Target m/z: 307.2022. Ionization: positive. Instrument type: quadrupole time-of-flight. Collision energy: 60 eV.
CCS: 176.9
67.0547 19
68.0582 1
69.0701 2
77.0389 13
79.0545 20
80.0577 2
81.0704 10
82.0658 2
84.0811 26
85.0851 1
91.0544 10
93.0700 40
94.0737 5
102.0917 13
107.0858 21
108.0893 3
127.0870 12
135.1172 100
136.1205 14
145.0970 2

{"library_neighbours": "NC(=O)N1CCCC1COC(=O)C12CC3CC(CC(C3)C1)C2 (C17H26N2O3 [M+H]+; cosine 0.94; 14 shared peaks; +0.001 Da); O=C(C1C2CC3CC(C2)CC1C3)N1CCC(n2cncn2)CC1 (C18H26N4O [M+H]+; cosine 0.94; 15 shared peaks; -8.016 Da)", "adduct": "[M+H]+", "candidate_formulas": "C10H26N8OS (-0.3 ppm), C17H26N2O3 (+1.9 ppm), C15H28F2N2S (+2.6 ppm), C12H24F2N6O (-9.9 ppm); 15 CHNOPSFCl formulas within 10 ppm", "formula": "C17H26N2O3", "groups": "ester; urea; pyrrolidine", "smiles": "C1C2CC3CC1C(C(=O)OCC1CCCN1C(N)=O)C(C2)C3"}
